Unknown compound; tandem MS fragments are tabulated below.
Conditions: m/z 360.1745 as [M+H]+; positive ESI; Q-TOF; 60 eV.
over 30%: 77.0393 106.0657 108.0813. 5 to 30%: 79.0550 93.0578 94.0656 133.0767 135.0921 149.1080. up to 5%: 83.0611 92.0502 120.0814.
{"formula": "C19H25N3O2S", "smiles": "C1CN(S(=O)(=O)c2cc(C)ccc2C)CCN1Cc1cncc(C)c1"}
